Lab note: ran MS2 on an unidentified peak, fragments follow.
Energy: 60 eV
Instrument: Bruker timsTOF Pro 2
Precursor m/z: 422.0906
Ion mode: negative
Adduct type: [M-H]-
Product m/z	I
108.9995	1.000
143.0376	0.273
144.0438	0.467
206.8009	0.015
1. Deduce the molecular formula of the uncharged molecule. C18H16F3N5O2S
2. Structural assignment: O=C(c1c[nH]c(=O)c2ccccc12)N1CCCN(c2nnc(C(F)(F)F)s2)CC1
3. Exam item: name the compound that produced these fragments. 4-{4-[5-(trifluoromethyl)-1,3,4-thiadiazol-2-yl]-1,4-diazepane-1-carbonyl}-1,2-dihydroisoquinolin-1-one
